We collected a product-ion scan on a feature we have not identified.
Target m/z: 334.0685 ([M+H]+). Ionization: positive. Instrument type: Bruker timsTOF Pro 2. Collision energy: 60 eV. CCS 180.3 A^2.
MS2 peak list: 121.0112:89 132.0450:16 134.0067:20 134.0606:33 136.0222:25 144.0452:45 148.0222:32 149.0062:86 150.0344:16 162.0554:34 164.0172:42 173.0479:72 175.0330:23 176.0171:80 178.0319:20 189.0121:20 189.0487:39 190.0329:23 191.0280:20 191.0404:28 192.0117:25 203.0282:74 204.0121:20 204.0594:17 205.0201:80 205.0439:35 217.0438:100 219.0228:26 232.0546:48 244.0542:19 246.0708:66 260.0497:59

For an [M+H]+ ion, the uncharged species has mass 334.0685 - 1.0073 = 333.0612 Da.
85 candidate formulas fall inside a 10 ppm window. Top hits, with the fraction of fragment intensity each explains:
C12H16FN3O3S2 -1.5 ppm, 94%
C15H15N3O2S2 +2.0 ppm, 100%
C14H17ClFNO3S +3.2 ppm, 99%
C13H17FNO4PS +3.7 ppm, 97%
Result: C15H15N3O2S2 (+2.0 ppm, RDBE 10). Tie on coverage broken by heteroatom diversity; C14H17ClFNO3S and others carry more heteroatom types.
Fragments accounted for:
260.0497 C12H10N3O2S+, loss of C3H6S
246.0708 C12H12N3OS+, loss of C3H4OS
217.0438 C11H9N2OS+, loss of C4H7NOS
203.0282 C10H7N2OS+, loss of C5H9NOS
176.0171 C9H6NOS+, loss of C6H10N2OS
Everything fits C1(=O)COc2ccc(-c3csc(N4CCSCC4)n3)cc2N1, a C15H15N3O2S2 molecule.
